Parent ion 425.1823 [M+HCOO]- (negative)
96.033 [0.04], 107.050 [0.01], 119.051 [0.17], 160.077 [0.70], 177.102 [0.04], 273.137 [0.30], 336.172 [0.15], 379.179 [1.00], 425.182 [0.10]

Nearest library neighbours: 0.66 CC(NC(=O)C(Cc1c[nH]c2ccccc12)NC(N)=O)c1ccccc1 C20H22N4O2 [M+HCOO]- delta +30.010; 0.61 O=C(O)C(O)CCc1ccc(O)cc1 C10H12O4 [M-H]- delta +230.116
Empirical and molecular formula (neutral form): C21H24N4O3
Proposed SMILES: CC(NC(=O)NCc1ccnc(N2CCOCC2)c1)c1cc2ccccc2o1
Instrument: Bruker timsTOF Pro 2
Which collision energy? stepped 20/40/60 eV
Collision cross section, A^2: 207.3
